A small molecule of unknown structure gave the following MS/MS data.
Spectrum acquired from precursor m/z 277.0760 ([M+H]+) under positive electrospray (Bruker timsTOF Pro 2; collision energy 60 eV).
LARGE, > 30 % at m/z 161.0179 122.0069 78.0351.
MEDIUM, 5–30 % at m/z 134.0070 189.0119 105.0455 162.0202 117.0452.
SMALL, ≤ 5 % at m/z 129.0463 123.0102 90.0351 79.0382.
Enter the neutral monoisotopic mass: 276.0681
Fragment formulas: 189.0119 C9H5N2OS+, 161.0179 C8H5N2S+, 78.0351 C5H4N+
Empirical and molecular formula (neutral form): C12H12N4O2S
Equivalents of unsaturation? 9
Any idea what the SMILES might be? c1(-c2ccccn2)nc(C(=O)NCC(=O)NC)cs1
